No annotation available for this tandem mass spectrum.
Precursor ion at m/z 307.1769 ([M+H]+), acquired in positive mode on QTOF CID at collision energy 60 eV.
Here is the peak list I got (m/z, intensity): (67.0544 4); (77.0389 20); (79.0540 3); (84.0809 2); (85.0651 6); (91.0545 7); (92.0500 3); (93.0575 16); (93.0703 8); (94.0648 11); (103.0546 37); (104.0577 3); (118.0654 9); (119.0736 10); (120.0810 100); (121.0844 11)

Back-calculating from [M+H]+, 307.1769 - 1.0073 yields a neutral mass of 306.1696 Da.
Filtering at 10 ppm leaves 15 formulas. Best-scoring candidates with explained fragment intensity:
C15H22N4O3 +1.4 ppm, 100%
C13H24F2N4S +2.1 ppm, 80%
C9H23N8O2P +4.8 ppm, 82%
C13H19FN8 -6.7 ppm, 95%
The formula C15H22N4O3 best accounts for the observed fragments, at +1.4 ppm and RDBE 7.
Explaining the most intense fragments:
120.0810 C8H10N+, loss of C7H13N3O3
119.0736 C8H9N+, loss of C7H14N3O3
118.0654 C8H8N+, loss of C7H15N3O3
103.0546 C8H7+, loss of C7H16N4O3
94.0648 C6H8N+, loss of C9H15N3O3
93.0575 C6H7N+, loss of C9H16N3O3
91.0545 C7H7+, loss of C8H16N4O3; benzyl/tropylium
85.0651 C5H9O+, loss of C10H14N4O2
77.0389 C6H5+, loss of C9H18N4O3; phenyl
Cleaved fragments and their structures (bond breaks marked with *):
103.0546 *c1ccc(C(*)C)cc1
94.0648 *Nc1ccc(*)cc1
93.0575 *Nc1ccc(*)cc1
85.0651 *CC1CCCO1
The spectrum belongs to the C15H22N4O3 compound CC(NC(=O)NCC1CCCO1)c1ccc(NC(N)=O)cc1.
